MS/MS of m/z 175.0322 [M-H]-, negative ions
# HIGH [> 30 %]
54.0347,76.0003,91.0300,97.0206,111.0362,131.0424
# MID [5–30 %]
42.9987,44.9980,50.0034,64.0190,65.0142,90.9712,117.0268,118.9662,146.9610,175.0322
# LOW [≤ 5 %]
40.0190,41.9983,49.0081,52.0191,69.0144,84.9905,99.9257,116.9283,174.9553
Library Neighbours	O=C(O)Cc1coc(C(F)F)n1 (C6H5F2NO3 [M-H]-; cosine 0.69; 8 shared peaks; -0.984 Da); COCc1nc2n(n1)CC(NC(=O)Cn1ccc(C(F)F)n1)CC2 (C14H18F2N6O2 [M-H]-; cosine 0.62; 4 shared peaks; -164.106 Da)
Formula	C6H6F2N2O2
Fragments	131.0424 C5H5F2N2-; 117.0268 C4H3F2N2-; 111.0362 C5H4FN2-; 97.0206 C4H2FN2-; 91.0300 C5H3N2-; 64.0190 C4H2N-; 50.0034 C3N-; 44.9980 CHO2-
Neutral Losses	CO2 (carbon dioxide) to 131.0424
Smiles	c1cc(C(F)F)nn1CC(=O)O
Instrument	Orbitrap ID-X, MSn scans merged into one pseudo-MS2
Collision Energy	merged NCE 15/20/30/40/60
